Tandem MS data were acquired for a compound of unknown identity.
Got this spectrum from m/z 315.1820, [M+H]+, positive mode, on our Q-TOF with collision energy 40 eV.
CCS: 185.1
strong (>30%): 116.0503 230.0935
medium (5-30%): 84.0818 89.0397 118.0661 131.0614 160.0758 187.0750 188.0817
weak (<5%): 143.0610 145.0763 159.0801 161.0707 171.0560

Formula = C17H22N4O2
Groups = amide, tertiary amine, benzene ring, piperidine
Smiles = O=C(C)NCc1nc(-c2cccc(CN3CCCCC3)c2)no1
